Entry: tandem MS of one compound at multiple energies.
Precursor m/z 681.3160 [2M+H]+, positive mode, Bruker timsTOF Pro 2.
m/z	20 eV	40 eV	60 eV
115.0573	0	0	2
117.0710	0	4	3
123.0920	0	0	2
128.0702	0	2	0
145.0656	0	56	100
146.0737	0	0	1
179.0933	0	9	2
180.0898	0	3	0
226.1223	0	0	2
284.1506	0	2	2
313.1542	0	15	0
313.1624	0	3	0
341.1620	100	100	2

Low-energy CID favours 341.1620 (C18H21N4O3+), whereas high-energy CID favours 145.0656 (C10H9O+).
Question: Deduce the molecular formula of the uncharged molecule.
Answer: C18H20N4O3
Question: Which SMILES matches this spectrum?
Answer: O=C(NC1CC(C(=O)O)CC1n1ccnn1)c1cccc2c1CCC2
